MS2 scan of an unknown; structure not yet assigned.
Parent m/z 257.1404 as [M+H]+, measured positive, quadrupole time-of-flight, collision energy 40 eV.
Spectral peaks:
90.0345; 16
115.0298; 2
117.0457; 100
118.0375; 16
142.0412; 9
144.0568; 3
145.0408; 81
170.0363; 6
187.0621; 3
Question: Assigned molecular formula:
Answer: C14H16N4O
Question: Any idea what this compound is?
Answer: 6-methyl-5-[3-(2-methylbutan-2-yl)-1,2,4-oxadiazol-5-yl]pyridine-2-carbonitrile
Question: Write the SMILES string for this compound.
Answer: CCC(C)(C)c1noc(-c2ccc(C#N)nc2C)n1
